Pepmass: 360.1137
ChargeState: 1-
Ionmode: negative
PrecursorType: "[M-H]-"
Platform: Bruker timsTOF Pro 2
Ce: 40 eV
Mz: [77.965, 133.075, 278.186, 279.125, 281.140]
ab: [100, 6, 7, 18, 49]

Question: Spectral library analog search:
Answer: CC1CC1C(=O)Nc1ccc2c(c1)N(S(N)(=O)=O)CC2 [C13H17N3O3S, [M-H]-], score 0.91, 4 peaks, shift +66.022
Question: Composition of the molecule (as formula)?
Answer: C16H19N5O3S
Question: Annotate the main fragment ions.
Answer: 281.140 C16H17N4O-; 279.125 C16H15N4O-; 77.965 NO2S-
Question: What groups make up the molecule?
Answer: amide; aniline nitrogen; sulfonamide; benzene ring; pyrazole
Question: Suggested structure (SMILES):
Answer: Cn1cc(C2CC2C(=O)Nc2ccc3c(c2)N(S(N)(=O)=O)CC3)cn1
